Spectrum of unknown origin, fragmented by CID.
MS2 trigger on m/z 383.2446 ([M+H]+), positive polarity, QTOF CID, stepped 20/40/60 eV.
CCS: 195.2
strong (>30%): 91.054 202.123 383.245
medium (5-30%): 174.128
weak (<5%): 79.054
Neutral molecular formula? C22H30N4O2. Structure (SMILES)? c1cccc(CN2CCC(C(=O)NC3CC(Cn4cccn4)CC3O)CC2)c1.
